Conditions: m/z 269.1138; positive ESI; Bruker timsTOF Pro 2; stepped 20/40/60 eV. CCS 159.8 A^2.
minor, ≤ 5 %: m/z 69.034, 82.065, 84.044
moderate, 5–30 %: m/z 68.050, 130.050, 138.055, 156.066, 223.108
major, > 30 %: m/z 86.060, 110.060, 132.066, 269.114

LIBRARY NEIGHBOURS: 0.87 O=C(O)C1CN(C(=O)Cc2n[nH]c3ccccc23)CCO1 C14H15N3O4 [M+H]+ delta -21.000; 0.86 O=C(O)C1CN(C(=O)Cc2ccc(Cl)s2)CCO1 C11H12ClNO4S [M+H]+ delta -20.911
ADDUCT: [M+H]+
CANDIDATE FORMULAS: C8H12F4N6 (+2.1 ppm), C12H16N2O5 (+2.2 ppm), C13H12N6O (-2.7 ppm), C10H18F2N2O2S (+3.1 ppm), C11H21ClO5 (-4.6 ppm); 23 CHNOPSFCl formulas within 10 ppm
FORMULA: C12H16N2O5
NEUTRAL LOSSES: CH2O2 (formic acid (or H2O + CO)) to 223.108
SMILES: Cc1noc(C)c1CC(=O)N1CCOCC1C(=O)O
NAME: 4-[2-(3,5-dimethyl-1,2-oxazol-4-yl)acetyl]morpholine-3-carboxylic acid
